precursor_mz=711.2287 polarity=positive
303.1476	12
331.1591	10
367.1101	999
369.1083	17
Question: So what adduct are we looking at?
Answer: [2M+Na]+
Question: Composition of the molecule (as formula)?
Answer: C18H20N2O3S
Question: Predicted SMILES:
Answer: O=S(=O)(Cc1cccc(C)c1)NCCN1C(=O)Cc2ccccc21
Question: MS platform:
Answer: Bruker timsTOF Pro 2
Question: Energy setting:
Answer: stepped 20/40/60 eV
Question: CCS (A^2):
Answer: 252.5
